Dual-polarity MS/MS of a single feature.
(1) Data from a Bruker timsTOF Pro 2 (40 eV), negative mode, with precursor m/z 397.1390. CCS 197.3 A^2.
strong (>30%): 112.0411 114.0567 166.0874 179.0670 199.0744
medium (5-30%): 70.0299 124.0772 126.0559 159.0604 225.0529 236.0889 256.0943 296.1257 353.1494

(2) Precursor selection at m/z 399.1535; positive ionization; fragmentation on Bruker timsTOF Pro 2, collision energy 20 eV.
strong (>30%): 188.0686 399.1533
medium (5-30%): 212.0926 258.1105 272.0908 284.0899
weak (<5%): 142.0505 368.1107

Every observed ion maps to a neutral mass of 398.1463 from 397.1390 as [M-H]-, 398.1462 from 399.1535 as [M+H]+.
FORMULA: C19H21F3N2O4
FRAGMENTS: from the [M-H]- precursor, 353.1494 C18H20F3N2O2-, 199.0744 C11H10F3-, 179.0670 C11H9F2-, 166.0874 C9H12NO2-, 114.0567 C5H8NO2-
NAME: 1-{1-methyl-6-oxo-2-[4-(trifluoromethyl)phenyl]piperidine-3-carbonyl}pyrrolidine-3-carboxylic acid
SMILES: CN1C(=O)CCC(C(=O)N2CCC(C(=O)O)C2)C1c1ccc(C(F)(F)F)cc1
